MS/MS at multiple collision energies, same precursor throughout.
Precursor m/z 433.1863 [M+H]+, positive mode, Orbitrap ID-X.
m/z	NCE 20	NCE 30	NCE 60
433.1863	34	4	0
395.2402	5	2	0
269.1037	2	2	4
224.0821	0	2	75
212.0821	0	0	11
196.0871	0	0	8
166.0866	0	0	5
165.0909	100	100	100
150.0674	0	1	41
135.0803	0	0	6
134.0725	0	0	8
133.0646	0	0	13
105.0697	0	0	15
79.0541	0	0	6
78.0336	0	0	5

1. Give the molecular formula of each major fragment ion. 224.0821 C13H10N3O+, 212.0821 C12H10N3O+, 165.0909 C10H13O2+, 150.0674 C9H10O2+, 133.0646 C9H9O+, 105.0697 C8H9+
2. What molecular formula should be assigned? C24H24N4O4
3. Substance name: N-[1-(3,4-DIMETHOXYPHENYL)ETHYL]-2-{2-OXO-3-PHENYL-1H,2H,3H-IMIDAZO[4,5-B]PYRIDIN-1-YL}ACETAMIDE
4. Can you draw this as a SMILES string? COc1ccc(C(C)NC(=O)Cn2c(=O)n(-c3ccccc3)c3ncccc32)cc1OC
